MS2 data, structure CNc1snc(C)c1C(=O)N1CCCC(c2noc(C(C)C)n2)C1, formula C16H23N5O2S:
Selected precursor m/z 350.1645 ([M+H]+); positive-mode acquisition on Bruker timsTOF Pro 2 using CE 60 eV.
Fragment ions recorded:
large, above 30% of base peak at m/z 82.0295 [C4H4NO+] 86.0067 109.0765 [C6H9N2+] 114.0013 126.1030 [C6H12N3+] 155.0277 [C6H7N2OS+].
medium, 5-30% at m/z 70.9833 74.0065 84.0812 [C5H10N+] 84.9750 128.0169 [C5H6NOS+] 167.1189 [C9H15N2O+] 196.1453 [C10H18N3O+].
small, below 5% at m/z 69.9754 84.0563 97.0770 [C5H9N2+].
CCS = 183.6
